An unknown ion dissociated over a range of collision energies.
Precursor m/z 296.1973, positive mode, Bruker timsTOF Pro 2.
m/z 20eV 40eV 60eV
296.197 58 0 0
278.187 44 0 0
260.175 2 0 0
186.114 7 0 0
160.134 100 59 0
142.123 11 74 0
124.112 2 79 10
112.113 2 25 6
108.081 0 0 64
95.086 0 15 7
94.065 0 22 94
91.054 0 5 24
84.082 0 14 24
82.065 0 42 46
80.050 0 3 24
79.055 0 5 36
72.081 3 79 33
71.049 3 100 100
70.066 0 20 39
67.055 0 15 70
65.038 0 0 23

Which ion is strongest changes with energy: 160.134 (C8H18NO2+) at the low end, 71.049 (C4H7O+) at the high end.
adduct	[M+H]+
fragments	278.187 C15H24N3O2+, 160.134 C8H18NO2+, 142.123 C8H16NO+, 124.112 C8H14N+, 112.113 C7H14N+, 108.081 C7H10N+, 95.086 C7H11+, 94.065 C6H8N+
formula	C15H25N3O3
smiles	CC1(C)CN(C(=O)NCC2(CC#N)CC2)CC(CCO)O1
